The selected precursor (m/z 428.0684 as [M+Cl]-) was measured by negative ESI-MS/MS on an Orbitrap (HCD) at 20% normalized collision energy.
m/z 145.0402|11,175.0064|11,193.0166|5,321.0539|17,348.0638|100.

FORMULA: C20H16ClN5O2
FRAGMENTS: 321.0539 C17H10ClN4O-; 175.0064 C9H4ClN2-; 145.0402 C8H5N2O-
CLASS: Benzonitriles
SMILES: C(C)(O)C(Nc1ccc(C#N)c(Cl)c1C)c1nnc(-c2ccc(C#N)cc2)o1
